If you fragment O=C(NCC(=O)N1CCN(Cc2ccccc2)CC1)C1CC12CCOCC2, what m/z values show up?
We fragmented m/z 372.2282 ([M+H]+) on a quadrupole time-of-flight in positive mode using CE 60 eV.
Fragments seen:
**intense (above 30% of base peak)** 91.055 [C7H7+]
**moderate (5-30%)** 77.039 [C6H5+] / 93.071 [C7H9+]
**faint (below 5%)** 79.055 [C6H7+] / 81.071 [C6H9+] / 85.077 [C4H9N2+] / 177.139 [C11H17N2+]
